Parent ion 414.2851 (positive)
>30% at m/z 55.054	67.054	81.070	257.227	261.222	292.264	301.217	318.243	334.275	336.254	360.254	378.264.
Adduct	[M+H-H2O]+
Neutral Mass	431.2883
Formula	C22H41NO7
Precursor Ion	C22H40NO6+
Np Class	Fatty acids / Sphingolipids
Smiles	CCCCCCC(O)CCCCCCC=CC(O)C(O)C(O)C(NC(C)=O)C(=O)O
Name	Sphingofungin D
Reported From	Aspergillus fumigatus
Instrument	Orbitrap ID-X
Collision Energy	stepped or merged NCE 15/20/60
